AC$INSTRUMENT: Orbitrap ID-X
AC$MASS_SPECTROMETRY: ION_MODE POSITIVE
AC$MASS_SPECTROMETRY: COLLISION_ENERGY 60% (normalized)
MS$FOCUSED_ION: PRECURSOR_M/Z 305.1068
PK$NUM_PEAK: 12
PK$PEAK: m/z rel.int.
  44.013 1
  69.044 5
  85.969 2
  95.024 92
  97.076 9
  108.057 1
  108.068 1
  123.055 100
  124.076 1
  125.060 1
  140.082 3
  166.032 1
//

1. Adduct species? [M+H]+
2. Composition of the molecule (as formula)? C14H16N4O2S
3. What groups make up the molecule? amide; methoxy; aniline nitrogen; benzene ring; pyrazole
4. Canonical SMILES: N(C(=S)NC(=O)c1cnn(CC)c1)c1cccc(OC)c1
